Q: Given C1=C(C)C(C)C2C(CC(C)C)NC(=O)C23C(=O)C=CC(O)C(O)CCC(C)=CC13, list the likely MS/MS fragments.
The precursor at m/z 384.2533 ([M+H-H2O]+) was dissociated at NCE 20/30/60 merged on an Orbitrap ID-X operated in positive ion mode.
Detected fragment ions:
| peak_mz | I | annotation |
| :-: | :-: | :-: |
| 96.0441 | 35 | C5H6NO+ |
| 138.0913 | 21 |  |
| 166.0865 | 14 |  |
| 206.1176 | 31 | C12H16NO2+ |
| 314.1752 | 21 | C19H24NO3+ |
| 348.2317 | 14 | C24H30NO+ |
| 366.2426 | 25 | C24H32NO2+ |
| 384.2539 | 100 | C24H34NO3+ |
